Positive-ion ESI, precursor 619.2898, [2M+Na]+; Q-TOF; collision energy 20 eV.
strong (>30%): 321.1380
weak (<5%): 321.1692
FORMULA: C15H20F2N2O2
